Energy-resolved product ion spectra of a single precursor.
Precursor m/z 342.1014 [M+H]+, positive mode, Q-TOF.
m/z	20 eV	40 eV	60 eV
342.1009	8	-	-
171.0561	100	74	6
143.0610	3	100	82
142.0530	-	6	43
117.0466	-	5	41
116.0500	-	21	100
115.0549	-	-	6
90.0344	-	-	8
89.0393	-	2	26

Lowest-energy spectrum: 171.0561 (C10H7N2O+) on top. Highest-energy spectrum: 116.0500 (C8H6N+) on top.
Question: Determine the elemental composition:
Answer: C18H16ClN3O2
Question: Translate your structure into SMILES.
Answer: COc1cc(Cl)c(C)cc1NC(=O)c1cccc(-n2cccn2)c1
